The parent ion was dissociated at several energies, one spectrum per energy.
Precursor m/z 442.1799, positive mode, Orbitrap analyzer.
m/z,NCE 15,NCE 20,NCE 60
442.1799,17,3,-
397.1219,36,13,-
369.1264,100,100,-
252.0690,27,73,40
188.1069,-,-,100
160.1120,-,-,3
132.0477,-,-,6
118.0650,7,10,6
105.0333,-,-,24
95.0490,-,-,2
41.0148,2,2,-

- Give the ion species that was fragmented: [M+H]+
- Can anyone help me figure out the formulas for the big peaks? 397.1219 C21H21N2O4S+, 369.1264 C20H21N2O3S+, 252.0690 C12H14NO3S+, 118.0650 C8H8N+, 105.0333 C7H5O+
- So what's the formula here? C23H27N3O4S
- Suggested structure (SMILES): CCNC(=O)C1Cc2ccccc2N1C(=O)c1ccc(S(=O)(=O)N2CCCCC2)cc1
